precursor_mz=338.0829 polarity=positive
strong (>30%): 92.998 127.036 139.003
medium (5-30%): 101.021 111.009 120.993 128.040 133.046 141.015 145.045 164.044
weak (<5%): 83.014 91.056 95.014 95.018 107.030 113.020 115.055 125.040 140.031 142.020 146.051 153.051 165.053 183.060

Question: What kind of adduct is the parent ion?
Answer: [M+H]+
Question: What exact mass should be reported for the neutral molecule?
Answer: 337.0762
Question: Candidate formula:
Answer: C16H13F2NO5
Question: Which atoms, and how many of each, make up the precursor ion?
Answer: C16H14F2NO5+
Question: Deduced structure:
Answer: O=C(O)c1coc(C(=O)NC2CCOC2c2ccc(F)c(F)c2)c1
Question: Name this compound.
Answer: 5-{[2-(3,4-difluorophenyl)oxolan-3-yl]carbamoyl}furan-3-carboxylic acid
Question: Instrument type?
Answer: Bruker timsTOF Pro 2
Question: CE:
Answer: 60 eV
Question: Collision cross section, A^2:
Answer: 177.2
